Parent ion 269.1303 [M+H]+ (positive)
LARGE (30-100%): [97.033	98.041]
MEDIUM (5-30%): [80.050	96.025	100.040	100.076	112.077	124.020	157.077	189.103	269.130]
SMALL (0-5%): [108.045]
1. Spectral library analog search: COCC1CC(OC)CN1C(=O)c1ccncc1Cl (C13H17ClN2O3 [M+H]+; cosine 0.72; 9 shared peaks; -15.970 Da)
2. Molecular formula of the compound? C13H17FN2O3
3. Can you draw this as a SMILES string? COCC1CC(OC)CN1C(=O)c1ccncc1F
4. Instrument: Bruker timsTOF Pro 2
5. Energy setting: 40 eV
6. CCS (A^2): 161.3
